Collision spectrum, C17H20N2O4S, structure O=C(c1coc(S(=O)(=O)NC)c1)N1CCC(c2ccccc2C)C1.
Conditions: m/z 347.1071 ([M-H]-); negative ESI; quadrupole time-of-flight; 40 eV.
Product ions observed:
347.106:2[C17H19N2O4S-] 268.123:7 254.120:100[C16H16NO2-] 228.103:60[C14H14NO2-] 226.088:9[C14H12NO2-] 136.041:67[C7H6NO2-] 122.027:3 122.023:4 110.025:6[C5H4NO2-] 109.017:18[C5H3NO2-] 108.046:29[C6H6NO-] 94.029:5[C5H4NO-] 68.999:15 67.019:7[C4H3O-]
CCS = 193.0
